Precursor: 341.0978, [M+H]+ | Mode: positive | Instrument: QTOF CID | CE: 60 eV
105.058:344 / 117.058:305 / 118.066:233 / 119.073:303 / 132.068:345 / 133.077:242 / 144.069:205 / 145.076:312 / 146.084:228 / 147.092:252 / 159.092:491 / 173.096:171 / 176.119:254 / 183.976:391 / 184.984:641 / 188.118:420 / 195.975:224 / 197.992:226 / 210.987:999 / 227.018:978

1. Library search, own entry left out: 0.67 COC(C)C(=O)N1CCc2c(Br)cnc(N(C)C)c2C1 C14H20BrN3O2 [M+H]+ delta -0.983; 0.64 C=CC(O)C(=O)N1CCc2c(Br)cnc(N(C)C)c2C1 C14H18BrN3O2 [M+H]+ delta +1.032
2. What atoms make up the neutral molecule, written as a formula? C14H21BrN4O
3. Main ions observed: 227.018 C9H12BrN2+, 210.987 C8H8BrN2+, 184.984 C7H8BrN+
4. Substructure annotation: amide; tertiary amine; pyridine; aryl bromide
5. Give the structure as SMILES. CN(C)c1ncc(Br)c2c1CN(C(CC)C(N)=O)CC2
